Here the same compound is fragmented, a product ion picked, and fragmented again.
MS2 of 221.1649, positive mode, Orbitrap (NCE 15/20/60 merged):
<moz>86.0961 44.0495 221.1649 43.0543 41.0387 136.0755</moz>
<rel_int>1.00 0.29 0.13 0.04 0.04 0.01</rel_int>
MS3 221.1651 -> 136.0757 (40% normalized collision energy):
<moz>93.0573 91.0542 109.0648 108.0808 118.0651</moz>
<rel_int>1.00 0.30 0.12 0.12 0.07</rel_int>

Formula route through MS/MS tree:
C13H21N2O+ -(C5H11N)-> C8H10NO+
1. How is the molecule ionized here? [M+H]+
2. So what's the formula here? C13H20N2O
3. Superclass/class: Organic acids and derivatives > Carboxylic acids and derivatives > Amino acids, peptides, and analogues
4. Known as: prilocaine
5. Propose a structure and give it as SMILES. c1cccc(C)c1NC(=O)C(C)NCCC
